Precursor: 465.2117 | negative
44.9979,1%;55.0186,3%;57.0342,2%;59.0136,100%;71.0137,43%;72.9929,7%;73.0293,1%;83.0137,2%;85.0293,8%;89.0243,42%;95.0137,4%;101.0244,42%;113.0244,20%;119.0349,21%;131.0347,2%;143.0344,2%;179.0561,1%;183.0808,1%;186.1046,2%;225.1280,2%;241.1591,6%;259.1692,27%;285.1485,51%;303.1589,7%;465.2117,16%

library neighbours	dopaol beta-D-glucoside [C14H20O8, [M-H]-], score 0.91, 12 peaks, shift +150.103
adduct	[M-H]-
neutral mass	466.2203
formula	C24H34O9
fragments	285.1485 C18H21O3-; 101.0244 C4H5O3-; 89.0243 C3H5O3-; 71.0137 C3H3O2-; 59.0136 C2H3O2-
class	Carbohydrates and carbohydrate conjugates
smiles	c1(CC=C(C)C)cc(OC2OC(CO)C(O)C(O)C2O)cc(CC=C(C)C)c1C(O)C(=O)O
instrument	Orbitrap ID-X
collision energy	NCE 20/30/60 merged
